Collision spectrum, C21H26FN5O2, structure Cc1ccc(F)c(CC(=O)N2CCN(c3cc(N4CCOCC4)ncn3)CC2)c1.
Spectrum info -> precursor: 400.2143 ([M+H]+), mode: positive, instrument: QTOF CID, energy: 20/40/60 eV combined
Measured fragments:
Strong (above 30% of base peak): 207.125, 250.167, 400.216. Medium (5-30%): 123.061, 163.098, 181.109, 220.114.
Collision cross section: 196.1
